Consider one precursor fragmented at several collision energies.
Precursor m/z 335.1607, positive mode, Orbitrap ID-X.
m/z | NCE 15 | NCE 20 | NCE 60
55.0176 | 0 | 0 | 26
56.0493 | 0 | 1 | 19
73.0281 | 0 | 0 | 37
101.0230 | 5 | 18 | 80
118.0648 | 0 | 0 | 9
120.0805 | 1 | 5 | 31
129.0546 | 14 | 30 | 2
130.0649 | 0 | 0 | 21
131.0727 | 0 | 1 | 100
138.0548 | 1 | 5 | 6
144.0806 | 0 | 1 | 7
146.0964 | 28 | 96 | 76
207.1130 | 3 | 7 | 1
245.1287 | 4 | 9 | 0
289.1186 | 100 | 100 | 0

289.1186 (C15H17N2O4+) rules the low-energy spectrum, and 131.0727 (C9H9N+) rules the high-energy one.
adduct	[M+H]+
formula	C17H22N2O5
smiles	CCOC(=O)CCC(=O)NCC1CN(c2ccc(C)cc2)C(=O)O1
